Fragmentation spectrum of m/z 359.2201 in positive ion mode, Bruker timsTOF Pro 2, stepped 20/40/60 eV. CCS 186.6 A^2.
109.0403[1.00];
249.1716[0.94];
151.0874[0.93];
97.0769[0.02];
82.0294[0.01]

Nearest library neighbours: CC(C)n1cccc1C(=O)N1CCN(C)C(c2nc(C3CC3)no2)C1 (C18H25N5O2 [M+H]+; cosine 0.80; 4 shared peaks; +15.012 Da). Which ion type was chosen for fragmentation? [M+H]+. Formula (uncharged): C18H26N6O2. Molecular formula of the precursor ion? C18H27N6O2+. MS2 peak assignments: 249.1716 C13H21N4O+, 151.0874 C8H11N2O+, 109.0403 C5H5N2O+. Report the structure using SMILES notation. Cc1c(C(=O)N2CCN(C)C(c3nc(C4CC4)no3)C2)cnn1C(C)C.
